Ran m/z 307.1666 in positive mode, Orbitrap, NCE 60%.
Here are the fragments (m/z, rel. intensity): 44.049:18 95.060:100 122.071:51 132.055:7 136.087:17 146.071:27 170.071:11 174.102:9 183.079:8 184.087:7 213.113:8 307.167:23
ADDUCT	[M+H]+
CANDIDATE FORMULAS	C17H18N6 (+0.1 ppm), C15H27ClO4 (-1.5 ppm), C16H28ClFS (+2.9 ppm), C16H22F4O (-4.4 ppm); 12 CHNOPSFCl formulas within 5 ppm
FORMULA	C17H18N6
FRAGMENTS	146.071 C8H8N3+, 122.071 C6H8N3+, 95.060 C5H7N2+
SMILES	N1(c2cccnc2C#N)CC2CN(c3ncncc3C)CC2C1
